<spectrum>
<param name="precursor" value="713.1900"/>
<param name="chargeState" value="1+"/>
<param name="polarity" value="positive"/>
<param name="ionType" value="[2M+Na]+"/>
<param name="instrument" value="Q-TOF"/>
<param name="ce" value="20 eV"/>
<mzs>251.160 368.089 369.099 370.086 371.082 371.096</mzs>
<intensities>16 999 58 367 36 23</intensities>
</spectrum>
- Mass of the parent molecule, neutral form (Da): 345.0993
- Elemental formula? C16H16ClN5O2
